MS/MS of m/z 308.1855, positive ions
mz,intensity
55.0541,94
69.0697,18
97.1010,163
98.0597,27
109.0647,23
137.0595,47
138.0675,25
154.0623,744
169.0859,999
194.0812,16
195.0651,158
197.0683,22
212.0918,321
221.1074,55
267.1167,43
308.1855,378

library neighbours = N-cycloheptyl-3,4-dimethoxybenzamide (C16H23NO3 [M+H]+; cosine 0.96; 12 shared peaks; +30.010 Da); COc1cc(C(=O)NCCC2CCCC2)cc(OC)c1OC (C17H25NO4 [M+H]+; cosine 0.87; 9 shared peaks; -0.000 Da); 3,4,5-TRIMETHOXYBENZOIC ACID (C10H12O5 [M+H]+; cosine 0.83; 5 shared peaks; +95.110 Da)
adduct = [M+H]+
formula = C17H25NO4
smiles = COc1cc(C(=O)NC2CCC(C)CC2)cc(OC)c1OC
name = 3,4,5-trimethoxy-N-(4-methylcyclohexyl)benzamide
instrument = Orbitrap ID-X
collision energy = NCE 30%
